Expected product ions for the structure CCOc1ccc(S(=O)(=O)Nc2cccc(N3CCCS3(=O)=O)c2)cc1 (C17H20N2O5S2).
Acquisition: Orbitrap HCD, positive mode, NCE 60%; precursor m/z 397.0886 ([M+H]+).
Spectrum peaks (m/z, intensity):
mz,intensity
120.0678,999
212.0612,597
149.0705,285
91.0538,276
95.0488,269
109.0282,243
65.0383,227
139.0750,202
93.0570,196
147.0915,163
184.0422,129
119.0600,113
